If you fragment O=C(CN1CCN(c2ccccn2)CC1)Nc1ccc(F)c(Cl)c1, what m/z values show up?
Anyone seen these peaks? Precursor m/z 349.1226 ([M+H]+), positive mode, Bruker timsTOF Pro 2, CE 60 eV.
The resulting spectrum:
[72.0447,2] = C3H6NO+
[78.0341,70] = C5H4N+
[80.0494,4] = C5H6N+
[82.0653,4] = C5H8N+
[94.0654,12] = C6H8N+
[95.0612,8]
[104.0496,5] = C7H6N+
[105.0448,4] = C6H5N2+
[107.0609,4] = C6H7N2+
[119.0608,15] = C7H7N2+
[121.0766,100]
[131.0609,6] = C8H7N2+
[132.0683,11] = C8H8N2+
[145.0766,4] = C9H9N2+
[147.0922,44] = C9H11N2+
[158.0177,4] = C7H6ClFN+
CCS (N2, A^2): 182.4
